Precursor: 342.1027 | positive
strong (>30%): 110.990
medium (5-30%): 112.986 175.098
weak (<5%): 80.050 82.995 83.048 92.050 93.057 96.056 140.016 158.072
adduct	[M+H]+
formula	C16H15N5O2S
precursor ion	C16H16N5O2S+
fragments	175.098 C9H11N4+; 158.072 C9H8N3+; 110.990 C5H3OS+; 96.056 C4H6N3+; 93.057 C6H7N+; 92.050 C6H6N+; 82.995 C4H3S+; 80.050 C5H6N+
smiles	O=C(CNC(=O)c1ccsc1)Nc1cnn(Cc2ccncc2)c1
instrument	Bruker timsTOF Pro 2
collision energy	40 eV
ccs	188.2
